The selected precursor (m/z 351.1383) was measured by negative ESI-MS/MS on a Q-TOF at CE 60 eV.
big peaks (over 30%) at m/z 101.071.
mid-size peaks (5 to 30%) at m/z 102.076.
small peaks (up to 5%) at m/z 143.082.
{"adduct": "[M-H-H2O]-", "neutral_mass": "370.1554", "candidate_formulas": "C16H32FO2PS2 (-1.1 ppm), C18H19FN6O2 (+2.1 ppm), C11H27N6O4PS (+2.5 ppm), C15H23ClF4N4 (+3.8 ppm), C17H33Cl2O2P (-9.1 ppm); 83 CHNOPSFCl formulas within 10 ppm", "formula": "C18H19FN6O2", "rdbe": "12", "smiles": "COc1ncc(NC(=O)N2CCCN(c3ncccc3F)CC2)cc1C#N"}
